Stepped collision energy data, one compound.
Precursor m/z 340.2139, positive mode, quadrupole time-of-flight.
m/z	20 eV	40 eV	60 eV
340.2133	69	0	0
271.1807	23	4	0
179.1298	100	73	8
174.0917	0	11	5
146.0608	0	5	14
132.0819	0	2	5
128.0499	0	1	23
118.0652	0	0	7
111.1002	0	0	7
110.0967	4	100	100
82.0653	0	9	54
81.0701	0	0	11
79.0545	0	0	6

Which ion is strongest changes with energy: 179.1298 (C9H15N4+) at the low end, 110.0967 (C7H12N+) at the high end.
adduct	[M+H]+
formula	C19H25N5O
smiles	O=C(CCN1CCCCC1Cn1cncn1)N1CCc2ccccc21
